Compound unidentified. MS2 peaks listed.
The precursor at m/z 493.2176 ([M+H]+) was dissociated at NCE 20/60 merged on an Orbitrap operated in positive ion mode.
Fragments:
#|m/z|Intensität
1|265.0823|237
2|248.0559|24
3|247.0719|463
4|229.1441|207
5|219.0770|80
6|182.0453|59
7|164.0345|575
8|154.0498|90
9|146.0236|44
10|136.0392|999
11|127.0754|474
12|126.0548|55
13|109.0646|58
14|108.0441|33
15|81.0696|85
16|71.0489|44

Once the [M+H]+ adduct is accounted for, M = 493.2176 - 1.0073 = 492.2103 Da.
A 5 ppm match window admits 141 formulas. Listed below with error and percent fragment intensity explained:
C18H33FN8O3S2 +0.4 ppm, 100%
C24H32N2O9 -0.9 ppm, 100%
C20H28F4N6O4 -1.0 ppm, 93%
Result: C24H32N2O9 (-0.9 ppm, RDBE 10). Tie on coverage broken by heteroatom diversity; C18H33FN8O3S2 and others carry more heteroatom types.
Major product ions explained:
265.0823 C12H13N2O5+, loss of C12H20O4
247.0719 C12H11N2O4+, loss of C12H22O5
164.0345 C8H6NO3+, loss of C16H27NO6
136.0392 C7H6NO2+, loss of C17H27NO7
127.0754 C7H11O2+, loss of C17H22N2O7
Fragment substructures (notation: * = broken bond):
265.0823 *OC(=O)C(=CC)NC(=O)c1cccc(NC=O)c1O
247.0719 *C(=O)C(=CC)NC(=O)c1cccc(NC=O)c1O
164.0345 *C(=O)c1cccc(NC=O)c1O
136.0392 *c1cccc(NC=O)c1O
Formula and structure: C24H32N2O9; CC=C(NC(=O)c1cccc(NC=O)c1O)C(=O)OC(C)C(OC(=O)C(C)CC)C(CC)C(=O)O
Assigned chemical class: Benzoic acids and derivatives
